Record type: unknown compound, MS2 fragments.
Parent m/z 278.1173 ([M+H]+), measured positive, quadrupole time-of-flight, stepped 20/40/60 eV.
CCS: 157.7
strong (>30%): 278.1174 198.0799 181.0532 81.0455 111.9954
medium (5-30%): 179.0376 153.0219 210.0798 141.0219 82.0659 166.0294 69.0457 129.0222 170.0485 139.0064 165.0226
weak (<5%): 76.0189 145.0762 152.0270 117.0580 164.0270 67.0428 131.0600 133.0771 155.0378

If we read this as [M+H]+, the neutral should be 278.1173 - 1.0073 = 277.1100 Da.
Neutral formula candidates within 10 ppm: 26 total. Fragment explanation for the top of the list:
C9H17FN5O2P -1.3 ppm, 80%
C10H19N3O4S +1.4 ppm, 83%
C13H16ClN5 +2.2 ppm, 96%
C11H12FN7O +4.6 ppm, 84%
The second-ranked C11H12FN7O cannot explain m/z 111.9954, whereas C13H16ClN5 assigns it as C5H3ClN+.
Consensus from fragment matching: C13H16ClN5 (+2.2 ppm error, RDBE 8).
Top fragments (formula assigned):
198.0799 C9H13ClN3+, loss of C4H4N2
181.0532 C9H10ClN2+, loss of C4H7N3
179.0376 C9H8ClN2+, loss of C4H9N3
111.9954 C5H3ClN+, loss of C8H14N4
81.0455 C4H5N2+, loss of C9H12ClN3
We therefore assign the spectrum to Clc1cccnc1N1CCC(NCc2ncc[nH]2)C1, a compound of formula C13H16ClN5.
